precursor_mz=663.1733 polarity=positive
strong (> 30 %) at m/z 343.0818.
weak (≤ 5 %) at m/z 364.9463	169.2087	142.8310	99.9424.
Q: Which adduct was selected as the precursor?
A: [2M+Na]+
Q: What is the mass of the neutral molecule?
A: 320.0928
Q: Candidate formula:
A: C16H17ClN2O3
Q: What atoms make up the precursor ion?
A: C32H34Cl2N4NaO6+
Q: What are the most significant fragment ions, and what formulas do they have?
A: 343.0818 C16H17ClN2NaO3+
Q: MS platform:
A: Bruker timsTOF Pro 2
Q: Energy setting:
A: 20 eV
Q: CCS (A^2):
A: 231.5
